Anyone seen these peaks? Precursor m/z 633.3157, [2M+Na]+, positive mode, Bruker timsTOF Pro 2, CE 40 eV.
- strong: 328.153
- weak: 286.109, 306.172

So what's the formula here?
C17H23NO4
Functional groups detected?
carboxylic acid, amide, benzene ring, pyrrolidine
Which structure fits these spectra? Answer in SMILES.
CC(C)Oc1ccccc1CC(=O)N1CCC(C)(C(=O)O)C1
Name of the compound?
3-methyl-1-{2-[2-(propan-2-yloxy)phenyl]acetyl}pyrrolidine-3-carboxylic acid
